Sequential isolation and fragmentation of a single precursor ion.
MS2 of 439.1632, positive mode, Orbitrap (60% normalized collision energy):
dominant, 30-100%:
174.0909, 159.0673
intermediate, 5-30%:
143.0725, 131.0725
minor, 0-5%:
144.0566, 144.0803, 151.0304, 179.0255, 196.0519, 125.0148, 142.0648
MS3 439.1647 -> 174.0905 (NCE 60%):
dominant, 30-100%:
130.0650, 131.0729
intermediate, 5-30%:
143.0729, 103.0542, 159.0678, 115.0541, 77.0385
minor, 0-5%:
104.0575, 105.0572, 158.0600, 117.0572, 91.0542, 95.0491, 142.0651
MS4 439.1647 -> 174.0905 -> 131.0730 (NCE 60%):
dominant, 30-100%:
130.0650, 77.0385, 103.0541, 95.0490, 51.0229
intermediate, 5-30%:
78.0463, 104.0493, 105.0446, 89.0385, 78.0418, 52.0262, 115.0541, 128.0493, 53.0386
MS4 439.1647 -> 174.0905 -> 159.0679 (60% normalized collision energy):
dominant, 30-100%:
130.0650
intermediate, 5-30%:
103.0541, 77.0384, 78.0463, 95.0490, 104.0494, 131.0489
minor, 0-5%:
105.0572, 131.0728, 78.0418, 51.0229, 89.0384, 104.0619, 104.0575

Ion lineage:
C22H24ClN6O2+ -(C11H12ClN5O)-> C11H12NO+ -(C2H3O)-> C9H9N+
C22H24ClN6O2+ -(C11H12ClN5O)-> C11H12NO+ -(CH3)-> C10H9NO+
ADDUCT	[M+H]+
FORMULA	C22H23ClN6O2
CLASS	Indoles
SMILES	COc1ccc2[nH]cc(CCNC(=O)CC(Cn3cnnn3)c3ccc(Cl)cc3)c2c1
